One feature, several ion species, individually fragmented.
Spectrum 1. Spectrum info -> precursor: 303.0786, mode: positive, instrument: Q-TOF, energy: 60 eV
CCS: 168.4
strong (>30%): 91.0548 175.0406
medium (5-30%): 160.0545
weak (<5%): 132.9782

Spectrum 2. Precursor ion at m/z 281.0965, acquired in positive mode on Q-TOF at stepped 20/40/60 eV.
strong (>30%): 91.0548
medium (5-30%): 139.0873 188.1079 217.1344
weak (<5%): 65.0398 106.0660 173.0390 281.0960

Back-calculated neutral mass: 280.0894 from 303.0786 as [M+Na]+, 280.0892 from 281.0965 as [M+H]+.
Molecular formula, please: C13H16N2O3S. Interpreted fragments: from the [M+H]+ precursor, 91.0548 C7H7+. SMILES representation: C(C)(C)c1cc(NS(=O)(=O)Cc2ccccc2)no1. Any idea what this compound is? 1-phenyl-N-[5-(propan-2-yl)-1,2-oxazol-3-yl]methanesulfonamide.
